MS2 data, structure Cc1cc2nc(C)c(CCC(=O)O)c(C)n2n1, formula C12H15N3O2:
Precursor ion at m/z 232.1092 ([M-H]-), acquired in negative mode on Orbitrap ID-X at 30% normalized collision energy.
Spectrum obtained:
160.088 15 C9H10N3-
172.088 7 C10H10N3-
173.095 3 C10H11N3-
188.119 100 C11H14N3-
214.098 16 C12H12N3O-
232.108 5 C12H14N3O2-
